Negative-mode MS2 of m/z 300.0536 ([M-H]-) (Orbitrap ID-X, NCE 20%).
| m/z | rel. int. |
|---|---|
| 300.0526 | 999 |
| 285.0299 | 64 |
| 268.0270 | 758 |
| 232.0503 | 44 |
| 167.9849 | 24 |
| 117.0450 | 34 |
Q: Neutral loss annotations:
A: CH3 (a methyl radical) to 285.0299, CH4O (methanol) to 268.0270
Q: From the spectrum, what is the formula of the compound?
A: C15H12ClN3O2
Q: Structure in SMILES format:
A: COc1ccc(Cl)cc1NC(=O)c1n[nH]c2ccccc12
